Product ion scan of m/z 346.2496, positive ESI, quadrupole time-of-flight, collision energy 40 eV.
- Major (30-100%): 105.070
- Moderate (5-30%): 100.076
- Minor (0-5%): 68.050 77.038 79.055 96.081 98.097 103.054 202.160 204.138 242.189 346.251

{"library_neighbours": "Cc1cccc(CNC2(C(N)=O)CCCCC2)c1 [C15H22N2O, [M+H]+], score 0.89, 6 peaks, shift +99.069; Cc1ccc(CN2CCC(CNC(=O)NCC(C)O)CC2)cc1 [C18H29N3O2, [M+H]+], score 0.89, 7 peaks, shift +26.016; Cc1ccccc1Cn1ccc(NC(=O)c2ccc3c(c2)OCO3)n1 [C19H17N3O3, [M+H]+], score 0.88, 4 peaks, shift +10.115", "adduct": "[M+H]+", "formula": "C20H31N3O2", "fragments": "202.160 C14H20N+, 105.070 C8H9+, 100.076 C5H10NO+, 98.097 C6H12N+, 79.055 C6H7+, 77.038 C6H5+", "smiles": "O(C)C1CNC(C(=O)NCC2CCN(Cc3ccc(C)cc3)CC2)C1"}
